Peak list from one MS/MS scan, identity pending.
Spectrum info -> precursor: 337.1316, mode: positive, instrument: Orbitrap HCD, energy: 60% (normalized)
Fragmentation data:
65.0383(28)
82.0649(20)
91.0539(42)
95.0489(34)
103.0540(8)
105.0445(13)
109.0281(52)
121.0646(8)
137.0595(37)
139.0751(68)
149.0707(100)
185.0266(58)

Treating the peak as [M+H]+ leaves a neutral of 337.1316 - 1.0073 = 336.1243 Da.
Elemental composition C15H20N4O3S (-3.8 ppm, RDBE 8), picked from 32 formulas within 5 ppm.
Can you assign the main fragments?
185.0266 C8H9O3S+, loss of C7H12N4
121.0646 C8H9O+, loss of C7H12N4O2S
105.0445 C6H5N2+, loss of C9H16N2O3S
95.0489 C6H7O+, loss of C9H14N4O2S
91.0539 C7H7+, loss of C8H14N4O3S
82.0649 C5H8N+, loss of C10H13N3O3S
65.0383 C5H5+, loss of C10H16N4O3S
Annotation: c1(OCC)ccc(S(=O)(=O)N2CCC(n3ccnn3)CC2)cc1, C15H20N4O3S
